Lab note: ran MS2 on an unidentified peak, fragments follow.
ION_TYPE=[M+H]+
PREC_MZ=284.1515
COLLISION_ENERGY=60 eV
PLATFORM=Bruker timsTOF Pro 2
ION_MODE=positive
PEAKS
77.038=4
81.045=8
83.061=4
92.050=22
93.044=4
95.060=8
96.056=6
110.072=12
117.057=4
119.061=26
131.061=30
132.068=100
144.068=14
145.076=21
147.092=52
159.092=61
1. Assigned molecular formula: C15H17N5O
2. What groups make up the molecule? amide, benzene ring, imidazole, pyrazole
3. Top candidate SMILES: CCc1nc2ccccc2n1CC(=O)Nc1cnn(C)c1
